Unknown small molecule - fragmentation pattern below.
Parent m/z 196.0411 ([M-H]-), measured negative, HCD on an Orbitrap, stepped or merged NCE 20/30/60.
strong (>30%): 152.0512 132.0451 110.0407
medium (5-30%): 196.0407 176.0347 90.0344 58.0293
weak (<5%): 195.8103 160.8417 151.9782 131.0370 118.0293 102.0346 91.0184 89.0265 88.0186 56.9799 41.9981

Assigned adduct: [M-H]-. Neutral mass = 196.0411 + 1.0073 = 197.0484 Da.
Tolerance 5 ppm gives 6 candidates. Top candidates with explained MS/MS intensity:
C7H10F3NS -1.2 ppm, 21%
C4H9ClFN5O +2.1 ppm, 32%
C9H8FNO3 -2.3 ppm, 97%
C12H7NO2 +3.5 ppm, 32%
No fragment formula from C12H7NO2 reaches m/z 110.0407, yet C9H8FNO3 explains it as C6H5FN-.
Taking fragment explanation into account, C9H8FNO3 ranks highest (-2.3 ppm; RDBE 6).
Taking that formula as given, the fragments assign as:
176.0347 C9H6NO3-, loss of hydrogen fluoride (FH)
152.0512 C8H7FNO-, loss of carbon dioxide (CO2)
132.0451 C8H6NO-, loss of CHFO2
110.0407 C6H5FN-, loss of C3H2O3
90.0344 C6H4N-, loss of C3H3FO3
58.0293 C2H4NO-, loss of C7H3FO2
41.9981 CNO-, loss of C8H7FO2; cyanate
Output: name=3-acetamido-4-fluorobenzoic acid; formula=C9H8FNO3; smiles=CC(=O)Nc1cc(C(=O)O)ccc1F
